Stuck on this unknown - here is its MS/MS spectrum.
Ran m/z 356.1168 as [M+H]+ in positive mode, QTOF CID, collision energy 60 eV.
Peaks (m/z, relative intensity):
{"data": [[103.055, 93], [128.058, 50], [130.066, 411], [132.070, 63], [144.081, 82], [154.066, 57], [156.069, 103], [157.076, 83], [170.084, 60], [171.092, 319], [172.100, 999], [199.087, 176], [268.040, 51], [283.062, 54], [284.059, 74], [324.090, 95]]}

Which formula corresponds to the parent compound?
C19H18ClN3O2
Write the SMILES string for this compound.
COc1ccc(Cl)cc1NC(=O)c1ccc(-n2nc(C)cc2C)cc1
